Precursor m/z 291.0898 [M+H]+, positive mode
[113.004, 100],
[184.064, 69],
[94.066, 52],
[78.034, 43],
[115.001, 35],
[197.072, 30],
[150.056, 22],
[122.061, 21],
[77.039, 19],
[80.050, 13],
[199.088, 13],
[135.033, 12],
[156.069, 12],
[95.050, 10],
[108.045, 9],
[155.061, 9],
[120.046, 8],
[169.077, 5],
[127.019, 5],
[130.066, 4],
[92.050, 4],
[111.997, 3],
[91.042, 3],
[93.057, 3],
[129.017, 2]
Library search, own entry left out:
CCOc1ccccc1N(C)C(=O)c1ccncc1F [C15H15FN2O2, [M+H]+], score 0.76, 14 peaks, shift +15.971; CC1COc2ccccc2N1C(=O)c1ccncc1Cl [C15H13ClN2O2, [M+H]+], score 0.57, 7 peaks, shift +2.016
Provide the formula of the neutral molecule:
C15H15ClN2O2
Determine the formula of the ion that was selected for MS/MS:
C15H16ClN2O2+
Assign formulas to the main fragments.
113.004 C8HO+; 94.066 C6H8N+; 78.034 C5H4N+
Top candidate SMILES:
CCOc1ccccc1N(C)C(=O)c1ccncc1Cl
Which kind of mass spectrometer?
Bruker timsTOF Pro 2
Which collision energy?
60 eV
CCS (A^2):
163.6
